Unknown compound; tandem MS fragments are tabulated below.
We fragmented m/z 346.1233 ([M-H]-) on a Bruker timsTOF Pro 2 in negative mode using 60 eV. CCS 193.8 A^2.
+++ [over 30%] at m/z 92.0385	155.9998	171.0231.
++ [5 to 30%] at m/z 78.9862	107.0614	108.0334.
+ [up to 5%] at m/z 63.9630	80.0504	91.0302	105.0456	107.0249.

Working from [M-H]-: M = 346.1233 + 1.0073 = 347.1306 Da.
Only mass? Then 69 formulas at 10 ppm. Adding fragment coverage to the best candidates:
C17H21N3O3S +0.6 ppm, 100%
C14H22FN3O4S -2.7 ppm, 100%
C11H22N7O2PS +3.6 ppm, 100%
C12H21F4N3O2S +4.4 ppm, 97%
C10H18FN9O2S +5.1 ppm, 100%
Tied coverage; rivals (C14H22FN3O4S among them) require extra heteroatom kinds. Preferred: C17H21N3O3S, +0.6 ppm, RDBE 9.
Assign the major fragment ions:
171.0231 C6H7N2O2S-, loss of C11H13NO
155.9998 C5H4N2O2S-, loss of C12H16NO
92.0385 C5H4N2-, loss of C12H16NO3S
78.9862 CH3O2S-, loss of C16H17N3O
Explained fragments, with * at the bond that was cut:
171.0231 *Nc1cc(S(C)(=O)=O)ccn1
155.9998 *Nc1cc(S(*)(=O)=O)ccn1
92.0385 *Nc1cc(*)ccn1
78.9862 *S(C)(=O)=O
Answer: 1-[1-(3,4-dimethylphenyl)ethyl]-3-(4-methanesulfonylpyridin-2-yl)urea; C17H21N3O3S; C(=O)(Nc1cc(S(C)(=O)=O)ccn1)NC(C)c1ccc(C)c(C)c1
